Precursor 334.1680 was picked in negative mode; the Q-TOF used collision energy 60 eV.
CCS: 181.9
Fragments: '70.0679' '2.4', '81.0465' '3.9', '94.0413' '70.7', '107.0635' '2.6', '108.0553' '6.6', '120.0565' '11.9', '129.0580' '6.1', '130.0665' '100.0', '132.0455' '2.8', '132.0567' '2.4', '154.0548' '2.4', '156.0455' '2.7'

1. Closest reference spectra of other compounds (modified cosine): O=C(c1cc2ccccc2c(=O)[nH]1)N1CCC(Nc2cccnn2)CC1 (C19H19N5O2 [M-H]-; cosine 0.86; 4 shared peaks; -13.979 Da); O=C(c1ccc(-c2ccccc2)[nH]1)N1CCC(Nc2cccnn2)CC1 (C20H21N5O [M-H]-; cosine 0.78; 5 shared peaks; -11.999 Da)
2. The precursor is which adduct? [M-H]-
3. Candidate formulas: C19H21N5O (+2.0 ppm), C11H22F5N5O (+2.5 ppm), C11H25N7O3S (+3.9 ppm); 27 CHNOPSFCl formulas within 10 ppm
4. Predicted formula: C19H21N5O
5. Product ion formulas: 130.0665 C9H8N-; 129.0580 C9H7N-; 120.0565 C6H6N3-; 94.0413 C4H4N3-; 81.0465 C4H5N2-
6. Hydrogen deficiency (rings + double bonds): 12
7. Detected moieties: amide; benzene ring; indole
8. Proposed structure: C1CN(C(=O)c2c(C)[nH]c3ccccc23)CCN(c2cccnn2)C1
